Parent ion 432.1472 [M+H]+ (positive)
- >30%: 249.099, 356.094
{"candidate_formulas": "C22H25NO6S (-0.8 ppm), C13H25ClF2N7O3P (-3.2 ppm), C9H20F6N9O2P (+4.1 ppm); 97 CHNOPSFCl formulas within 5 ppm", "formula": "C22H25NO6S", "groups": "ester, methoxy, aniline nitrogen, sulfonamide, benzene ring, furan", "smiles": "COCCOC(=O)c1c(C)oc2ccc(NS(=O)(=O)c3c(C)cc(C)cc3C)cc12", "instrument": "Orbitrap ID-X", "collision_energy": "NCE 20"}
